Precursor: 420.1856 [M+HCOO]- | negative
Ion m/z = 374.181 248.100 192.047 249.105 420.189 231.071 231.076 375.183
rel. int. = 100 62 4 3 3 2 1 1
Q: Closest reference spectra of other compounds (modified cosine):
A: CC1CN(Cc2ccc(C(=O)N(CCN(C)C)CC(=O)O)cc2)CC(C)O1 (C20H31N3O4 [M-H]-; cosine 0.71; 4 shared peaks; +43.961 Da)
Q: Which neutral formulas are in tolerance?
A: C19H23F2N5O (+0.9 ppm), C18H30FNO4S (-1.5 ppm), C16H30ClN5OS (+3.8 ppm); 58 CHNOPSFCl formulas within 10 ppm
Q: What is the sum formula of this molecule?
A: C19H23F2N5O
Q: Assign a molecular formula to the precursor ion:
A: C20H24F2N5O3-
Q: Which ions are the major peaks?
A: 374.181 C19H22F2N5O-, 248.100 C13H12F2N3-
Q: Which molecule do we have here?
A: 1-[2-(2,4-difluorophenyl)-5H,6H,7H,8H-imidazo[1,2-a]pyridin-6-yl]-3-[(1r,3r)-3-(aminomethyl)cyclobutyl]urea
Q: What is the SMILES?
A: NCC1CC(NC(=O)NC2CCc3nc(-c4ccc(F)cc4F)cn3C2)C1
Q: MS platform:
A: Bruker timsTOF Pro 2
Q: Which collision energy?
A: 20/40/60 eV combined
Q: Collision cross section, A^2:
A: 211.8
